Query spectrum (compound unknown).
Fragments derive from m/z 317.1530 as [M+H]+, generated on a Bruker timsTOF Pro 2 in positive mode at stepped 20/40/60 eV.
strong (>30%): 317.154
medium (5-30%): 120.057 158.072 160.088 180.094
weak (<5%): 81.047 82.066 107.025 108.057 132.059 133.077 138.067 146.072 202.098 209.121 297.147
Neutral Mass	316.1448
Precursor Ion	C15H18FN6O+
Fragments	297.147 C15H17N6O+, 180.094 C9H11FN3+, 107.025 C5H3N2O+, 82.066 C5H8N+
Neutral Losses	FH (hydrogen fluoride) to 297.147
Formula	C15H17FN6O
Rdbe	10
Groups	amide, aniline nitrogen, pyrrolidine, pyrimidine
Smiles	c1cc(C(=O)N(C)CC2CC(F)CN2c2ccncn2)cnn1
